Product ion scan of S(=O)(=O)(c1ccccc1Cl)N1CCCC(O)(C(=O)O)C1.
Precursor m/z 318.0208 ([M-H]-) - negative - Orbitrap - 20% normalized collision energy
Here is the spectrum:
mz_array <- c(189.973, 238.054, 274.030, 282.044, 318.020)
intensity_array <- c(98, 40, 700, 112, 999)
label <- c("C6H5ClNO2S-", "C11H12NO3S-", "C11H13ClNO3S-", "C12H12NO5S-", "C12H13ClNO5S-")
